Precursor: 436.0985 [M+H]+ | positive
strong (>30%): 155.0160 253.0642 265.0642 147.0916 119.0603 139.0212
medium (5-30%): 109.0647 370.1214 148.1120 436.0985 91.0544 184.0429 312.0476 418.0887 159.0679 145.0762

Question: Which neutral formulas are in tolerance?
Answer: C21H22ClNO5S (+1.2 ppm), C19H21N3O5S2 (-2.4 ppm), C11H19F6N3O6S (+3.1 ppm), C9H23Cl2F3N7O3P (-3.9 ppm); 130 CHNOPSFCl formulas within 5 ppm
Question: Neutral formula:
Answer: C19H21N3O5S2
Question: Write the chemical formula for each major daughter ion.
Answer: 265.0642 C12H13N2O3S+, 253.0642 C11H13N2O3S+, 155.0160 C7H7O2S+, 139.0212 C7H7OS+, 91.0544 C7H7+
Question: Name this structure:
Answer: 4-METHYL-N-(2-{3-[(4-METHYLBENZENESULFONYL)METHYL]-1,2,4-OXADIAZOL-5-YL}ETHYL)BENZENE-1-SULFONAMIDE
Question: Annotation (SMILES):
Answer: Cc1ccc(S(=O)(=O)Cc2noc(CCNS(=O)(=O)c3ccc(C)cc3)n2)cc1
Question: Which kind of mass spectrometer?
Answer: Orbitrap ID-X
Question: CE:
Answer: NCE 30%
